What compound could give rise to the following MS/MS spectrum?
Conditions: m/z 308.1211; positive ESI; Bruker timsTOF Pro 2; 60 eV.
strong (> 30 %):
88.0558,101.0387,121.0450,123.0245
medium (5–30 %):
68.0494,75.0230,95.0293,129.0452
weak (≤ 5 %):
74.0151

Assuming [M+H]+, subtracting the adduct gives 308.1211 - 1.0073 = 307.1138 Da for the neutral.
How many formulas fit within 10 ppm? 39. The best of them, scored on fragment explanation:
C16H19FNO2P +0.3 ppm, 100%
C17H19ClFNO -0.3 ppm, 100%
C15H15F2N3O2 +1.9 ppm, 100%
C15H18FN3OS -5.3 ppm, 100%
C18H14FN3O +5.6 ppm, 100%
Both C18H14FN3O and C15H15F2N3O2 rationalize the MS/MS pattern to the same extent, and the correct formula is C15H15F2N3O2 (+1.9 ppm, RDBE 9).
Consistent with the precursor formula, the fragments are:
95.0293 C6H4F+, loss of C9H12FN3O2
88.0558 C4H7FN+, loss of C11H9FN2O2
75.0230 C6H3+, loss of C9H13F2N3O2
68.0494 C4H6N+, loss of C11H10F2N2O2
Interpreted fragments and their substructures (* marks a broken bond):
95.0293 *c1ccccc1F
88.0558 *C1CC(F)CN1*
75.0230 *c1ccccc1*
Structure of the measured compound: (2S,4R)-4-fluoro-1-{[5-(2-fluorophenyl)-1,3-oxazol-2-yl]methyl}pyrrolidine-2-carboxamide, C15H15F2N3O2, NC(=O)C1CC(F)CN1Cc1ncc(-c2ccccc2F)o1.
